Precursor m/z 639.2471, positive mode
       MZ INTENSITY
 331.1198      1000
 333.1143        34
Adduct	[2M+Na]+
Neutral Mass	308.1292
Formula	C16H21ClN2O2
Instrument	Bruker timsTOF Pro 2
Collision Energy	stepped 20/40/60 eV
Ccs	256.8
